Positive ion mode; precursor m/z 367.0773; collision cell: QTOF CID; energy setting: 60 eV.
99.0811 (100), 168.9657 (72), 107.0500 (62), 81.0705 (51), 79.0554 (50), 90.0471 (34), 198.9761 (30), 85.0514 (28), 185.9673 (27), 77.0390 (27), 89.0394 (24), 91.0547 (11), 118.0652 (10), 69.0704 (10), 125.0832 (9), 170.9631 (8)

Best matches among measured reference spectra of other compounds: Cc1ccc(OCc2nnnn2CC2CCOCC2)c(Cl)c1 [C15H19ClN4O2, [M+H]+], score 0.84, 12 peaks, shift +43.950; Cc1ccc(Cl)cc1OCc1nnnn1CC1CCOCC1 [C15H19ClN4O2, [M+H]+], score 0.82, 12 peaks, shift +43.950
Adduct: [M+H]+
What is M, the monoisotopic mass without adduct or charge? 366.0691
MolecularFormula: C15H19BrN4O2
Assigned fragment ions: 168.9657 C7H6Br+; 107.0500 C7H7O+; 99.0811 C6H11O+; 81.0705 C6H9+; 79.0554 C6H7+
Structure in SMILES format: Cc1cc(Br)ccc1OCc1nnnn1CC1CCOCC1
